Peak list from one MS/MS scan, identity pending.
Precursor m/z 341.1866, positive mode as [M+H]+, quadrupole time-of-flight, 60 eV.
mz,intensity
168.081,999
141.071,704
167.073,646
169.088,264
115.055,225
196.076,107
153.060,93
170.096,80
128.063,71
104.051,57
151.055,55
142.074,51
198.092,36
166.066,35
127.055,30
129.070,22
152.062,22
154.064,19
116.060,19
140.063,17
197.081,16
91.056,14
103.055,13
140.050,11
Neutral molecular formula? C20H24N2O3
Give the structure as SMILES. COCC1CC(OC)CN1C(=O)c1ccc(-c2ccccc2)nc1C
